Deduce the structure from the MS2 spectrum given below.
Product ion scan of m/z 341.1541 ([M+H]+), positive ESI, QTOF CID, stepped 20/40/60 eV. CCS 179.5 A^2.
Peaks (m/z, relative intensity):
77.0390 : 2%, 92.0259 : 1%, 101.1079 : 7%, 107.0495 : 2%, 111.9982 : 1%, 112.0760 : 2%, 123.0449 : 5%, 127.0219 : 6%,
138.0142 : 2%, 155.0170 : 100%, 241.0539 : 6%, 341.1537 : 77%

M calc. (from [M+H]+): 341.1541 - 1.0073 = 340.1468 Da
59 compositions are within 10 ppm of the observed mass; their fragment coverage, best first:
C16H24N2O4S +3.4 ppm, 100%
C10H25N6O3PS +6.4 ppm, 96%
C17H17FN6O +6.0 ppm, 90%
C14H18F2N6O2 +2.6 ppm, 89%
Going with C16H24N2O4S here - most fragments fit it, +3.4 ppm off, RDBE 6.
Fragment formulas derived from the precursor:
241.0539 C11H13O4S+, loss of C5H12N2
155.0170 C7H7O2S+, loss of C9H18N2O2
127.0219 C6H7OS+, loss of C10H18N2O3
101.1079 C5H13N2+, loss of C11H12O4S
These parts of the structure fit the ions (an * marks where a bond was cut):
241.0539 *C(=O)C(C)CS(=O)(=O)c1ccc(OC)cc1
155.0170 *CS(=O)(=O)c1ccc(*)cc1
101.1079 *N1CCNC(C)C1
Conclusion: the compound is COc1ccc(S(=O)(=O)CC(C)C(=O)N2CCNC(C)C2)cc1, formula C16H24N2O4S.
